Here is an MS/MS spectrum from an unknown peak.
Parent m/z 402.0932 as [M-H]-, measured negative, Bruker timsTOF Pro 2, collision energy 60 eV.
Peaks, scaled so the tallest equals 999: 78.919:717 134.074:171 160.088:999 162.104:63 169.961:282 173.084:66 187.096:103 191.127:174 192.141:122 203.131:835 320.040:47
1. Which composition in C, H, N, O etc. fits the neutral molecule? C18H22BrN5O
2. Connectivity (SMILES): O=C(CN1CCC(c2n[nH]c(C3CC3)n2)CC1)Nc1ccc(Br)cc1
